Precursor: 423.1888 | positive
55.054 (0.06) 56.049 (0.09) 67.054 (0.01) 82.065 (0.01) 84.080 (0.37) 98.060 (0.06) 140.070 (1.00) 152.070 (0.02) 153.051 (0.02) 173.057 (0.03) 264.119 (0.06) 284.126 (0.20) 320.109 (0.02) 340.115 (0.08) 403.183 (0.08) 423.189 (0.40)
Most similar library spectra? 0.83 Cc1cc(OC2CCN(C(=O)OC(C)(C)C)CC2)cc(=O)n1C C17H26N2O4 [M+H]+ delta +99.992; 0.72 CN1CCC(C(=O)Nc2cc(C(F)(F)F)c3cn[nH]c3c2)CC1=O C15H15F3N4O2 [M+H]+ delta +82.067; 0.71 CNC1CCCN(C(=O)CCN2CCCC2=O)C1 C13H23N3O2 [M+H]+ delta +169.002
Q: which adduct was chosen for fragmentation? [M+H]+
Formulas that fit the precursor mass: C22H25F3N2O3 (-0.5 ppm), C13H28ClN10O2P (-1.8 ppm), C17H28F2N4O4S (+3.8 ppm); 83 CHNOPSFCl formulas within 5 ppm
Which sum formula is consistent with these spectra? C22H25F3N2O3
Losses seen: FH (hydrogen fluoride) to 403.183
Rings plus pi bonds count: 10
Can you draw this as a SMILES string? Cc1cc(OC2CCN(C(=O)CCc3ccc(C(F)(F)F)cc3)CC2)cc(=O)n1C
Instrument: Orbitrap ID-X
Which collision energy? stepped or merged NCE 20/30/60
